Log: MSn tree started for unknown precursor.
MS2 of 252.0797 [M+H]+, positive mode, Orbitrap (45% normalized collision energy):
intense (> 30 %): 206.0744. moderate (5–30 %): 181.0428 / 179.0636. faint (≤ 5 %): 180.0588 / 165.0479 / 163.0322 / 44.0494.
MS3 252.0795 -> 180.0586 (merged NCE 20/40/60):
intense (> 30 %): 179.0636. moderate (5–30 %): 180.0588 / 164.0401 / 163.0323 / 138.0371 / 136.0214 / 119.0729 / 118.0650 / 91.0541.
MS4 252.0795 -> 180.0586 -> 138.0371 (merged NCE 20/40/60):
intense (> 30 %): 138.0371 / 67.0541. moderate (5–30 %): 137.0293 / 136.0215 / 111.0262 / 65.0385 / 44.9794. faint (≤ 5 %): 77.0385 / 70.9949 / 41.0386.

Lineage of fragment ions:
C11H14N3O2S+ -(C3H4O2)-> C8H10N3S+ -(CH2N2)-> C7H8NS+
- Give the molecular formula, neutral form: C11H13N3O2S
- Candidate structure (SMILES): Cc1sc2ncnc(NC(C)C(=O)O)c2c1C
